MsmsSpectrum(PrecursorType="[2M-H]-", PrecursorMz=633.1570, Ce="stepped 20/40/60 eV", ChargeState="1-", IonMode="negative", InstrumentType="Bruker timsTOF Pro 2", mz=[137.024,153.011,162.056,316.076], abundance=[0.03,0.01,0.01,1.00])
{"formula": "C17H16ClNO3", "fragments": "316.076 C17H15ClNO3-", "smiles": "O=C(c1cccc(O)c1)N1CCOC(c2ccc(Cl)cc2)C1"}
